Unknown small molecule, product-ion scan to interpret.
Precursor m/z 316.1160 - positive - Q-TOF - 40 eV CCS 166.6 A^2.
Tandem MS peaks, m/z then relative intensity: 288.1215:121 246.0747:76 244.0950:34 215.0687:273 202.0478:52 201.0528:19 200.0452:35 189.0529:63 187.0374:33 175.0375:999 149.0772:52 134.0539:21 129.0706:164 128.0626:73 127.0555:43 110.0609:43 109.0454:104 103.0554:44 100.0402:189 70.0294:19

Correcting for [M+H]+, the parent compound comes out at 316.1160 - 1.0073 = 315.1087 Da.
Formula: C15H16F3NO3, +1.6 ppm, RDBE 7 (one of 49 candidates at 10 ppm).
Diagnostic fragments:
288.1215 C14H17F3NO2+, loss of carbon monoxide (CO)
246.0747 C11H11F3NO2+, loss of C4H6O
215.0687 C11H10F3O+, loss of C4H7NO2
202.0478 C9H7F3NO+, loss of C6H10O2
200.0452 C10H7F3O+, loss of C5H10NO2
189.0529 C9H8F3O+, loss of C6H9NO2
175.0375 C8H6F3O+, loss of C7H11NO2
128.0626 C10H8+, loss of C5H9F3NO3
100.0402 C4H6NO2+, loss of C11H11F3O
We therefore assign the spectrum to O=C(N1CC(O)C1)C1(Cc2ccc(OC(F)(F)F)cc2)CC1, a compound of formula C15H16F3NO3.
